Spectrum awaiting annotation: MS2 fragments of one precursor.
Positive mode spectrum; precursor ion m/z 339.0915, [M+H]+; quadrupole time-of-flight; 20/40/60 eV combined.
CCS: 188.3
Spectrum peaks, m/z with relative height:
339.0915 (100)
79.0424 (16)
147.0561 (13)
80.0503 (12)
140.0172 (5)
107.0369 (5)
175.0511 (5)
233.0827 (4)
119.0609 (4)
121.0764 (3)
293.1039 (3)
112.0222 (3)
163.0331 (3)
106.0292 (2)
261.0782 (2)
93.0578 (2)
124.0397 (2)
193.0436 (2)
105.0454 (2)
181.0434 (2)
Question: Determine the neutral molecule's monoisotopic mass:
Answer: 338.0837
Question: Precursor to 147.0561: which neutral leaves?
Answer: C9H8N2OS
Question: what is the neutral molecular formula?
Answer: C17H14N4O2S
Question: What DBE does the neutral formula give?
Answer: 13
Question: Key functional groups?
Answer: amide, nitrile, thioether, benzene ring, pyridine
Question: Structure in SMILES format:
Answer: N#Cc1ccc(NC(=O)C2CSCN2C(=O)c2ccncc2)cc1
